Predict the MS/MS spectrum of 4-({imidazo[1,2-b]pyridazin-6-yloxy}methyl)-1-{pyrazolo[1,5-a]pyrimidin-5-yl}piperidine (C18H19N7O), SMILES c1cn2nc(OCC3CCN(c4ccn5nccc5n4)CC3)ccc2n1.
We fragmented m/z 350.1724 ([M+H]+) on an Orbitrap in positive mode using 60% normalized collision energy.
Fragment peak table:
data = [(215.1292,100,"C12H15N4+"),(187.0977,5,"C10H11N4+"),(186.0900,7,"C10H10N4+"),(173.0821,4,"C9H9N4+"),(161.0820,7,"C8H9N4+"),(159.0665,4,"C8H7N4+"),(147.0664,28,"C7H7N4+"),(136.0505,9,"C6H6N3O+"),(135.0663,7,"C6H7N4+"),(81.0697,6,"C6H9+"),(79.0540,3,"C6H7+"),(69.0697,3,"C5H9+")]
